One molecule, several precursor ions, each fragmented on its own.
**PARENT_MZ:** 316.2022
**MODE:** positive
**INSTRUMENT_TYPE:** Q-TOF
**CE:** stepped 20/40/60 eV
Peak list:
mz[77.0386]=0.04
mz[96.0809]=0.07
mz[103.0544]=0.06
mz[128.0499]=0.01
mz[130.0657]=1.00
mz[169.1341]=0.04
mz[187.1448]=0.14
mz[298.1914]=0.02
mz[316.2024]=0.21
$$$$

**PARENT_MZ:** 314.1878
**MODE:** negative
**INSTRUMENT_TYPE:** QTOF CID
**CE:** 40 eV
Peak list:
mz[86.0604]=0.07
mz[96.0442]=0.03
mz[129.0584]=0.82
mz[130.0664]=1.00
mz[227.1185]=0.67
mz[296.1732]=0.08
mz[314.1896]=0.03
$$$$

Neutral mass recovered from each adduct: 315.1949 from 316.2022 as [M+H]+, 315.1951 from 314.1878 as [M-H]-.
Formula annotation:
C18H25N3O2
Top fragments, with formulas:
from the [M-H]- precursor, 227.1185 C14H15N2O-, 130.0664 C9H8N-, 129.0584 C9H7N-, 86.0604 C4H8NO-
What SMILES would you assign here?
CN(C)C(=O)CC1(O)CCCN(Cc2cccc3[nH]ccc23)C1
